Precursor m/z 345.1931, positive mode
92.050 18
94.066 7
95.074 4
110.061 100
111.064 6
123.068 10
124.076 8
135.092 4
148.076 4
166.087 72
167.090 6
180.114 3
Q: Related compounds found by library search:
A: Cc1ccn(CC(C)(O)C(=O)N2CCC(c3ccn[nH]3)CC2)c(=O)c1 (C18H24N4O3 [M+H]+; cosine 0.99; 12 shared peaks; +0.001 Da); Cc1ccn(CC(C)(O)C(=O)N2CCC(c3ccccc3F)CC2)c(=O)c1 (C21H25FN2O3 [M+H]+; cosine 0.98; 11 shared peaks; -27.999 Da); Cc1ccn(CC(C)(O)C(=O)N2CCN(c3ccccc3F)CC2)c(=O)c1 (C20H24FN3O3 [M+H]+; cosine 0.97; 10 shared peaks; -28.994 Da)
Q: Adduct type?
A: [M+H]+
Q: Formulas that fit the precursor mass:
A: C15H31ClF2N2S (-1.8 ppm), C17H29ClN2O3 (-2.5 ppm), C18H24N4O3 (+2.9 ppm), C15H26ClFN6 (-9.7 ppm); 42 CHNOPSFCl formulas within 10 ppm
Q: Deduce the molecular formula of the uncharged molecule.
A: C18H24N4O3
Q: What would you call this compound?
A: 1-{2-hydroxy-3-[4-(1H-imidazol-2-yl)piperidin-1-yl]-2-methyl-3-oxopropyl}-4-methyl-1,2-dihydropyridin-2-one
Q: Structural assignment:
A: Cc1ccn(CC(C)(O)C(=O)N2CCC(c3ncc[nH]3)CC2)c(=O)c1
Q: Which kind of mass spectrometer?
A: Bruker timsTOF Pro 2
Q: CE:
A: 60 eV
Q: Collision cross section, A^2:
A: 179.1
